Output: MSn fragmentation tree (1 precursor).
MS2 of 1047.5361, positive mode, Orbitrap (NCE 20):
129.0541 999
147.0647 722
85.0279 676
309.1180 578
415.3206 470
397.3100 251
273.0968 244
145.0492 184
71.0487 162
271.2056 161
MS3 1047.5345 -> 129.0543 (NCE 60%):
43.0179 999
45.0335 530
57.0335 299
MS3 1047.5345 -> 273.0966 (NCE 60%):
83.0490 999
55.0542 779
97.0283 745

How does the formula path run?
C51H83O22+ -(C45H74O19)-> C6H9O3+
{"adduct": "[M+H]+", "formula": "C51H82O22", "np_class": "Terpenoids; Steroids; Spirostane steroids", "smiles": "CC1CCC2(OC1)OC1CC3C4CC=C5CC(OC6OC(CO)C(OC7OC(CO)C(O)C(OC8OC(CO)C(O)C(O)C8O)C7O)C(O)C6OC6OC(C)C(O)C(O)C6O)CCC5(C)C4CCC3(C)C1C2C", "name": "Zingiberen newsaponin", "main_genus": "Dioscorea"}
